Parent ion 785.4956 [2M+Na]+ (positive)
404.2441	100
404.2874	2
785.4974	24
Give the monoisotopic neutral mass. 381.2529
Proposed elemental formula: C22H31N5O
Calculated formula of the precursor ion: C44H62N10NaO2+
Which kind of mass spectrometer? Bruker timsTOF Pro 2
CE: 20 eV
Collision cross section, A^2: 288.0
